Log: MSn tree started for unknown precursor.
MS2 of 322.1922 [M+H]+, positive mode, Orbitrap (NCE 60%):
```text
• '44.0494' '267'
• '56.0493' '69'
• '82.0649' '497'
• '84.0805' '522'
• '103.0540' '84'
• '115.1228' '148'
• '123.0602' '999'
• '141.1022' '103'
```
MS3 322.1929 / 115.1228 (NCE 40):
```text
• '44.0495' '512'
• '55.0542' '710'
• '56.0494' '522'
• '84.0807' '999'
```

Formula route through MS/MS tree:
C17H25FN3O2+, minus C11H10FNO2 gives C6H15N2+
Q: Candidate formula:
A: C17H24FN3O2
Q: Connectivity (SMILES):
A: CC(=O)N1CCC(CN(C)C(=O)NCc2ccc(F)c(C)c2)C1
